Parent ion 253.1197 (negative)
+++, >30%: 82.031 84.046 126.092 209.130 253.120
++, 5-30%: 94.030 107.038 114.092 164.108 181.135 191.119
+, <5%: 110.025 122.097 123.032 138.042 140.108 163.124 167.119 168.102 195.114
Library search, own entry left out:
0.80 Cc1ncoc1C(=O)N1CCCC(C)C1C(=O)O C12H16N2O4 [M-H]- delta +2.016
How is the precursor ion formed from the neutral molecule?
[M-H]-
Anyone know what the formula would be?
C12H18N2O4
Losses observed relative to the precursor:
CO2 (carbon dioxide) to 209.130
Structure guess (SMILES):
Cc1ncoc1C(=O)N(CC(=O)O)CC(C)(C)C
MS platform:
Bruker timsTOF Pro 2
Energy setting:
20/40/60 eV combined
CCS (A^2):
161.3
